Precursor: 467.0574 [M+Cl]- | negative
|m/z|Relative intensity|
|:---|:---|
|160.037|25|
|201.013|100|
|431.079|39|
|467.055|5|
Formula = C17H16F4N4O3S
Smiles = CN1c2ccc(F)cc2N(CCNC(=O)Nc2ccccc2C(F)(F)F)S1(=O)=O
Instrument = Orbitrap ID-X
Collision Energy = NCE 15
